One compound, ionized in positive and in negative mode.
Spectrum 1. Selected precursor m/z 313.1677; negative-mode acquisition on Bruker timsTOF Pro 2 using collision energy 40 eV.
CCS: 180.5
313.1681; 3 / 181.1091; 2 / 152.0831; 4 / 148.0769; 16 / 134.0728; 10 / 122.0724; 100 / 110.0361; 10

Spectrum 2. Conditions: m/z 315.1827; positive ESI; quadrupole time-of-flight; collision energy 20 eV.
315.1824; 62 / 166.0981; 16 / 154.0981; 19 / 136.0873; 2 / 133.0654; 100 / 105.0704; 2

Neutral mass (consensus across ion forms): 314.1750 from 313.1677 as [M-H]-, 314.1754 from 315.1827 as [M+H]+
Question: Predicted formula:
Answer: C17H22N4O2
Question: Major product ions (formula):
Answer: from the [M+H]+ precursor, 166.0981 C8H12N3O+; 154.0981 C7H12N3O+; 133.0654 C9H9O+
Question: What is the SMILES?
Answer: Cc1ccc(C(=O)NCC2CCOC2c2nnc(C)[nH]2)c(C)c1
